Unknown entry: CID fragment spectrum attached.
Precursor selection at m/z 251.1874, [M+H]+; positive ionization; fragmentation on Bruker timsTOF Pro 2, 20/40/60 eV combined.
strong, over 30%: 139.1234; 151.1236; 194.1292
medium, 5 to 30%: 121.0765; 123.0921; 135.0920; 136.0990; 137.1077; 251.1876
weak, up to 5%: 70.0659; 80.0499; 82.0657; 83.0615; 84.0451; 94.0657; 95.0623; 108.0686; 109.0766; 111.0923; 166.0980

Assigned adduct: [M+H]+. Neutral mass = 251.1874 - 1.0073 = 250.1801 Da.
At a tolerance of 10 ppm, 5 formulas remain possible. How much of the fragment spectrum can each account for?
C10H23FN4O2 -1.5 ppm, 1%
C13H22N4O +3.0 ppm, 95%
C11H27N2O2P -3.6 ppm, 1%
C12H26O5 +8.4 ppm, 0%
The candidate C13H22N4O wins on explained fragment intensity; error +3.0 ppm, RDBE 5.
Interpreting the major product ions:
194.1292 C10H16N3O+, loss of C3H7N
151.1236 C9H15N2+, loss of C4H8N2O
139.1234 C8H15N2+, loss of C5H8N2O
137.1077 C8H13N2+, loss of C5H10N2O
123.0921 C7H11N2+, loss of C6H12N2O
Pretty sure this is N-[(3,5-diethyl-1-methyl-1H-pyrazol-4-yl)methyl]azetidine-1-carboxamide, C13H22N4O, SMILES CCc1nn(C)c(CC)c1CNC(=O)N1CCC1.
